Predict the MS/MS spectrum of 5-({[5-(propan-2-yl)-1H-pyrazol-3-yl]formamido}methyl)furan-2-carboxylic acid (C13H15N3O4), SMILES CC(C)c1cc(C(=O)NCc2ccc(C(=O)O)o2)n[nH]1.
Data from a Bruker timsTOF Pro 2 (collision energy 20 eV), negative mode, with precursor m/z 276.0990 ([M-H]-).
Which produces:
ABUNDANT	81.045 109.075 232.101 232.109
